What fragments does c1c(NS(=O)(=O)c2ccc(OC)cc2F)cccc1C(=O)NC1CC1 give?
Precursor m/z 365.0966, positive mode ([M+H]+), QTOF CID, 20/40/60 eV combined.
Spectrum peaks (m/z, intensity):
over 30%: 173.008 [C7H6FO2S+]; 308.039 [C14H11FNO4S+]
5 to 30%: 91.042 [C6H5N+]; 119.037; 141.035; 189.002 [C7H6FO3S+]; 310.037
up to 5%: 90.034; 125.041 [C7H6FO+]; 126.048 [C7H7FO+]; 189.072; 201.059
CCS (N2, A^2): 185.7
